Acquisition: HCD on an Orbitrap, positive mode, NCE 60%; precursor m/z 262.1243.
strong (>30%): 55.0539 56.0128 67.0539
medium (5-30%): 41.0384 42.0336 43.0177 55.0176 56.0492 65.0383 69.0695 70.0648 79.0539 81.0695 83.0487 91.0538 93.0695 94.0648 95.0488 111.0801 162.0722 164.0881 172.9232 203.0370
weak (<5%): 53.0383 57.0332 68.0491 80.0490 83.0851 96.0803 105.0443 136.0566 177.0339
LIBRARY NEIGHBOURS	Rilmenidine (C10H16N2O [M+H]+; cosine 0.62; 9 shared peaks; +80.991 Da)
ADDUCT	[M+H]+
NEUTRAL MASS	261.1176
CANDIDATE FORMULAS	C10H19F4NS (-1.6 ppm), C15H16FNO2 (+2.0 ppm), C12H17F2NO3 (-2.4 ppm); 6 CHNOPSFCl formulas within 5 ppm
FORMULA	C12H17F2NO3
SMILES	CC1(C)OCC2CC21C(=O)N1CC(OC(F)F)C1
